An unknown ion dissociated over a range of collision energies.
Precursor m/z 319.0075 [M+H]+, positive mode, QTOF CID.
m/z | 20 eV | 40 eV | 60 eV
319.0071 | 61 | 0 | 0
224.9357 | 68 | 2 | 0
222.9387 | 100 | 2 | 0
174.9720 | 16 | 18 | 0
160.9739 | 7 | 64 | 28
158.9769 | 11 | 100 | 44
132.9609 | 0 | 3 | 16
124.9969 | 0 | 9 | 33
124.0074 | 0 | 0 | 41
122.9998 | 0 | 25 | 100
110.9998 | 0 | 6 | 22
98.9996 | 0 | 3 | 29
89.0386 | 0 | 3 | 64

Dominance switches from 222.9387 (C7H5Cl2O2S+) to 122.9998 (C7H4Cl+) across the collision energy range.
fragments: 222.9387 C7H5Cl2O2S+, 158.9769 C7H5Cl2+, 124.0074 C7H5Cl+, 122.9998 C7H4Cl+, 110.9998 C6H4Cl+, 89.0386 C7H5+
formula: C12H12Cl2N2O2S
smiles: Cc1cc(C)n(S(=O)(=O)c2cc(C)c(Cl)cc2Cl)n1
